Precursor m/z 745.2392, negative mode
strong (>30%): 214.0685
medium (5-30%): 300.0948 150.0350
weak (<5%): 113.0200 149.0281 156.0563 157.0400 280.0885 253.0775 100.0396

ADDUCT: [2M-H]-
FORMULA: C19H17F2N3O3
PRECURSOR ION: C38H33F4N6O6-
FRAGMENTS: 214.0685 C10H10F2NO2-, 156.0563 C9H6N3-
SMILES: O=C(O)CCN(Cc1cccc(F)c1F)C(=O)Cc1c[nH]c2ncccc12
INSTRUMENT: Bruker timsTOF Pro 2
COLLISION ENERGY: 60 eV
CCS: 248.8
